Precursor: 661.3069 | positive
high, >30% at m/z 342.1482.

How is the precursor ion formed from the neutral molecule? [2M+Na]+
From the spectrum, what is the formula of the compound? C18H22FNO3
Precursor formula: C36H44F2N2NaO6+
Instrument: Bruker timsTOF Pro 2
Energy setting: 40 eV
Collision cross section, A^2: 243.5
